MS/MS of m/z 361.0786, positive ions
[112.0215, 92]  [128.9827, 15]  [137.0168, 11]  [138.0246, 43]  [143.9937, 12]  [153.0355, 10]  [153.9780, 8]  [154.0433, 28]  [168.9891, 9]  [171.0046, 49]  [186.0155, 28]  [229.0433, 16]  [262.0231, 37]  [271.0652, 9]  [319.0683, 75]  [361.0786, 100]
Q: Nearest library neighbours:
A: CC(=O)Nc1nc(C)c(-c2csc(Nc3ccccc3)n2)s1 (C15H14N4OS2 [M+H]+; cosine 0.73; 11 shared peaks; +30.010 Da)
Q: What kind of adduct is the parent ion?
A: [M+H]+
Q: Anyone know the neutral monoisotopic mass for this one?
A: 360.0715
Q: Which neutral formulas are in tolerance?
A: C16H16N4O2S2 (-0.4 ppm), C8H17F4N2O7P (+1.0 ppm), C18H11F3N2O3 (-2.4 ppm), C12H19ClF2N2O4S (-2.5 ppm), C13H17FN4O3S2 (-3.6 ppm); 72 CHNOPSFCl formulas within 5 ppm
Q: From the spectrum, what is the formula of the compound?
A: C16H16N4O2S2
Q: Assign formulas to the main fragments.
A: 319.0683 C14H15N4OS2+; 138.0246 C6H6N2S+; 137.0168 C6H5N2S+
Q: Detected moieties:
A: amide; methoxy; aniline nitrogen; benzene ring; thiazole
Q: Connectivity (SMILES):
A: COc1ccccc1Nc1nc(-c2sc(NC(C)=O)nc2C)cs1
Q: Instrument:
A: Orbitrap ID-X
Q: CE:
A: merged NCE 20/45/60
